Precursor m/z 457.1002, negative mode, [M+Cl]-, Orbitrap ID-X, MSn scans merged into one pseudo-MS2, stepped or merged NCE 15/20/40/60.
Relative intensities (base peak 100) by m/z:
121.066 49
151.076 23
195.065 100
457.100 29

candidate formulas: C19H25ClF2O6 (+0.1 ppm), C16H19F5N6S (-1.0 ppm), C15H26F3O8P (-2.2 ppm), C19H22N2O9 (-4.1 ppm); 110 CHNOPSFCl formulas within 5 ppm
formula: C19H22N2O9
np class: Carbohydrates > Nucleosides
name: kipukasin E
smiles: COc1cc(C)c(C(=O)OC2C(O)C(CO)OC2n2ccc(=O)[nH]c2=O)c(OC)c1
reported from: Aspergillus versicolor
